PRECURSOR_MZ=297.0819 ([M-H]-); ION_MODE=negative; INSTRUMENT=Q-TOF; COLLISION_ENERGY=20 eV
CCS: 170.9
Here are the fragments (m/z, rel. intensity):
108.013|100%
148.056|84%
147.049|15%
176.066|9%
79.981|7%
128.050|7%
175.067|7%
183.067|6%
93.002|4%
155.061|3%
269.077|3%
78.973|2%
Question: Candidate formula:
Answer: C12H15FN4O2S
Question: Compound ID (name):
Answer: N-{[1-(2-fluoro-6-methylphenyl)-1H-1,2,3-triazol-4-yl]methyl}ethane-1-sulfonamide
Question: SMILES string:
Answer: n1nn(-c2c(C)cccc2F)cc1CNS(=O)(=O)CC
